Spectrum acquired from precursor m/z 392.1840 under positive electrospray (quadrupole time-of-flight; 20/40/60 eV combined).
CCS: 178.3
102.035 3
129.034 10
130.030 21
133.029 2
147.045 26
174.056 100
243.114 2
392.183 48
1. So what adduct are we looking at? [M+H]+
2. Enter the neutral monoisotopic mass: 391.1757
3. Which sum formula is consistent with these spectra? C20H21N7O2
4. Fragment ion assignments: 174.056 C10H8NO2+, 130.030 C8H4NO+, 129.034 C9H5O+, 102.035 C7H4N+
5. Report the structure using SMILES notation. n12ncnc1nc(C)cc2N1CCN(CCN2C(=O)c3ccccc3C2=O)CC1
